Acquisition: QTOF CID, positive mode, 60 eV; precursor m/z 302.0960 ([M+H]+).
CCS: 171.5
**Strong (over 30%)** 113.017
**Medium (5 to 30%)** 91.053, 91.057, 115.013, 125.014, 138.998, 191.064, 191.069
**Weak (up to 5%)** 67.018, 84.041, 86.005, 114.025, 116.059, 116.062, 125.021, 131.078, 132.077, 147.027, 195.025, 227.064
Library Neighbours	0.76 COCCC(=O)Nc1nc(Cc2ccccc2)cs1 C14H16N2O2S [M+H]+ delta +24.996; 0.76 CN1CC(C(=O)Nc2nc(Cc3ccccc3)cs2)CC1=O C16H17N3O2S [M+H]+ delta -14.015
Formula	C15H15N3O2S
Fragments	227.064 C13H11N2S+; 191.064 C10H11N2S+; 138.998 C5H3N2OS+; 116.059 C4H8N2O2+; 113.017 C4H5N2S+; 91.053 C7H7+; 86.005 C3H4NS+; 67.018 C4H3O+
Smiles	O=C1CC(C(=O)Nc2nc(Cc3ccccc3)cs2)CN1
Name	N-(4-benzyl-1,3-thiazol-2-yl)-5-oxopyrrolidine-3-carboxamide
